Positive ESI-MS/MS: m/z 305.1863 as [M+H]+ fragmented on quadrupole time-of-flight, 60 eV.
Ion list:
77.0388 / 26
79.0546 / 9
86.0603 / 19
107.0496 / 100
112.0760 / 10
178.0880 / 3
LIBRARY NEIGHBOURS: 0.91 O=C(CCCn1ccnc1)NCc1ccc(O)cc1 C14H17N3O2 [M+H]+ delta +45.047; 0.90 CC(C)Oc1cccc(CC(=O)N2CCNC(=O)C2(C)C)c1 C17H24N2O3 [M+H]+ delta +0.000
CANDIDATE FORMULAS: C17H24N2O3 (+1.1 ppm), C12H24F4N2O2 (+5.4 ppm), C17H27ClF2 (+6.9 ppm), C15H23F3N2O (+9.1 ppm); 16 CHNOPSFCl formulas within 10 ppm
FORMULA: C17H24N2O3
SMILES: CC(C)Oc1cccc(CC(=O)N2CCNC(=O)CC2C)c1
